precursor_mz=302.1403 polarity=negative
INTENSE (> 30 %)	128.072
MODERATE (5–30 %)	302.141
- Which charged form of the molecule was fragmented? [M-H]-
- Which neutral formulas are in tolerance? C9H23ClFN5O3 (+0.8 ppm), C17H21NO4 (+1.7 ppm), C15H23F2NOS (+2.4 ppm); 23 CHNOPSFCl formulas within 10 ppm
- State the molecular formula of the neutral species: C17H21NO4
- Candidate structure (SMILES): O=C(O)C1CCCCN1C(=O)Cc1ccc2c(c1)CCCO2
- Instrument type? Bruker timsTOF Pro 2
- Which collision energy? stepped 20/40/60 eV
- CCS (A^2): 177.2
